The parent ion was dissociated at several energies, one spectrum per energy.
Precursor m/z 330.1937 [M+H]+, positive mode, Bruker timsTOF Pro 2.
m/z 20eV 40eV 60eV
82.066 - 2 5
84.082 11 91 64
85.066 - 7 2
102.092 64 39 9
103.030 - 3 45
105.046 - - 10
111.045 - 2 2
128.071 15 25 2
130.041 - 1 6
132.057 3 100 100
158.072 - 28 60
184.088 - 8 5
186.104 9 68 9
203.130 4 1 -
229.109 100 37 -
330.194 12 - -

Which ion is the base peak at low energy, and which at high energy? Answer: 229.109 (C12H13N4O+) and 132.057 (C7H6N3+), respectively.
Fragments: 229.109 C12H13N4O+, 186.104 C11H12N3+, 158.072 C9H8N3+, 132.057 C7H6N3+, 128.071 C6H10NO2+, 105.046 C6H5N2+, 103.030 C6H3N2+, 102.092 C5H12NO+
Formula: C17H23N5O2
Smiles: N#Cc1ccc(N2CCC(NC(=O)N3CCCC(O)C3)CC2)nc1
